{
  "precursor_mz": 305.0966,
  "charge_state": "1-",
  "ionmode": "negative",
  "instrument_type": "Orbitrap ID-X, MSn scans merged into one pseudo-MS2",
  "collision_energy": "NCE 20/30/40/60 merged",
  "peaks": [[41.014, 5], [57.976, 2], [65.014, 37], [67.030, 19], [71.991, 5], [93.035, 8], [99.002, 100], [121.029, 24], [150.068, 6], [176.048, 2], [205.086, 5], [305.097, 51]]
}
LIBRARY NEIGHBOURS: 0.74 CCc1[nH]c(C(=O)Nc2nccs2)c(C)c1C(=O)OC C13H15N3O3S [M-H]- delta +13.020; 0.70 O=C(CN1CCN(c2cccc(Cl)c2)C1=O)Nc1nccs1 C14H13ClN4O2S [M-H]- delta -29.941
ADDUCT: [M-H]-
NEUTRAL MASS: 306.1038
FORMULA: C15H18N2O3S
RDBE: 8
SMILES: CCOc1ccc(CC(=O)Nc2nccs2)cc1OCC
NAME: 2-(3,4-diethoxyphenyl)-N-(1,3-thiazol-2-yl)acetamide
